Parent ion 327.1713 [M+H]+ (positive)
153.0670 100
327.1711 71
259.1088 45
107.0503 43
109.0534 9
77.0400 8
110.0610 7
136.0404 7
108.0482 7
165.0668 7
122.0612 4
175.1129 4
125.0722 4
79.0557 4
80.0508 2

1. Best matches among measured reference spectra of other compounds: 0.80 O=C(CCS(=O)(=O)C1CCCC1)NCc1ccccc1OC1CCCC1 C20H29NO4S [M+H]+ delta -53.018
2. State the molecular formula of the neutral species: C19H22N2O3
3. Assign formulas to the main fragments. 259.1088 C14H15N2O3+, 153.0670 C7H9N2O2+, 109.0534 C6H7NO+, 107.0503 C7H7O+, 77.0400 C6H5+
4. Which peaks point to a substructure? 77.0400 = phenyl
5. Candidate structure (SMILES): O=c1cc(C(=O)NCc2ccccc2OC2CCCC2)ccn1C
6. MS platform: Bruker timsTOF Pro 2
7. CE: stepped 20/40/60 eV
8. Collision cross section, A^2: 186.6
